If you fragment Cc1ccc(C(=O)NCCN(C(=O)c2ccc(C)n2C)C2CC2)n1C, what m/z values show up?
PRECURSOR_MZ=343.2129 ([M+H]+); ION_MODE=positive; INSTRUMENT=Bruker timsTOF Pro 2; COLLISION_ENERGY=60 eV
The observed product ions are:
mass | Abundance (%) | ion
:-: | :-: | :-:
67.0543 | 5 | C5H7+
77.0387 | 4 | C6H5+
93.0576 | 2 | C6H7N+
94.0655 | 19 | C6H8N+
122.0605 | 100 | C7H8NO+
CCS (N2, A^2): 186.9
